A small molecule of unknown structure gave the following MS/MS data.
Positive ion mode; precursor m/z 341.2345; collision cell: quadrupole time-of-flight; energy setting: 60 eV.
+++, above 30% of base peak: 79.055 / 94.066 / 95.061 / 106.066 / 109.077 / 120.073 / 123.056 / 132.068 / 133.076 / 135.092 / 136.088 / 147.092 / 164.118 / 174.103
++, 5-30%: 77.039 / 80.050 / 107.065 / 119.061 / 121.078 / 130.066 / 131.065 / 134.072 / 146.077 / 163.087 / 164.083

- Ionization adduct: [M+H]+
- Empirical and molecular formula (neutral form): C20H28N4O
- Which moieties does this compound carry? amide; secondary amine; benzene ring; piperidine; pyrazole
- Annotation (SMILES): CCc1ccc(NC(=O)c2cn(C)nc2C2CCCNC2)cc1CC
